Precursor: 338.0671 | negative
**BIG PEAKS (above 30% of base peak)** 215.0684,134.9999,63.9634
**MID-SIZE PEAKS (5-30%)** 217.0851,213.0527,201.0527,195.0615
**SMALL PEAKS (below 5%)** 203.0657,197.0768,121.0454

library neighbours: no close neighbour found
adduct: [M-H]-
candidate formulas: C10H14F5NO6 (+0.7 ppm), C16H15F2NO3S (+0.9 ppm), C11H19ClFN5S2 (-3.1 ppm), C8H15Cl2N9O2 (+5.3 ppm), C14H15ClFN5S (+6.8 ppm); 92 CHNOPSFCl formulas within 10 ppm
formula: C16H15F2NO3S
groups: amide; sulfone; benzene ring; aryl fluoride
smiles: CNC(=O)CS(=O)(=O)C(c1ccc(F)cc1)c1ccc(F)cc1
name: 2-[bis(4-fluorophenyl)methanesulfonyl]-N-methylacetamide
instrument: Bruker timsTOF Pro 2
collision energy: 40 eV
ccs: 173.4
